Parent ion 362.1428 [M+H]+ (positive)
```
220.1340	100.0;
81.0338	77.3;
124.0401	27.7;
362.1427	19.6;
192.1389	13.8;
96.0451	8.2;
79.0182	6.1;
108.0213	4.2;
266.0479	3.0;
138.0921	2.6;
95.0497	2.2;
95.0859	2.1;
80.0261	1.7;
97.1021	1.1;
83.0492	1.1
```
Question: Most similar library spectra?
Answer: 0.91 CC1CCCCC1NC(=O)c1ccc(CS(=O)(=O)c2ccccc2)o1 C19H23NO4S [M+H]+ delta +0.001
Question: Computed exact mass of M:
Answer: 361.1348
Question: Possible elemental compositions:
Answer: C11H25ClFN5O3S (+1.3 ppm), C19H23NO4S (+2.1 ppm), C15H23NO9 (-4.9 ppm); 79 CHNOPSFCl formulas within 10 ppm
Question: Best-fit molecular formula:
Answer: C19H23NO4S
Question: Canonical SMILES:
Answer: O=C(NC1CCCCCC1)c1ccc(CS(=O)(=O)c2ccccc2)o1
Question: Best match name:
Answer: 5-[(benzenesulfonyl)methyl]-N-cycloheptylfuran-2-carboxamide
Question: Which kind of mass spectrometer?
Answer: Bruker timsTOF Pro 2
Question: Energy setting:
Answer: 20/40/60 eV combined
Question: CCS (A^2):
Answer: 192.0
